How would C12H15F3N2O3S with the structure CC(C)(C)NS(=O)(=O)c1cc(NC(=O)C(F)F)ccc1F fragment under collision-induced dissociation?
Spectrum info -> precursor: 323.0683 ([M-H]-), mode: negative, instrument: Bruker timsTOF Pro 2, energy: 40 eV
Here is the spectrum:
+++, > 30 % | 187.0253
++, 5–30 % | 136.0204 [C7H3FNO-] 323.0694 [C12H14F3N2O3S-] 271.0563 [C11H12FN2O3S-] 228.0501 [C10H11FNO2S-] 214.9935 [C7H4FN2O3S-]
+, ≤ 5 % | 267.0056 [C8H6F3N2O3S-] 178.9922
Ion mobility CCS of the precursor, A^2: 167.4
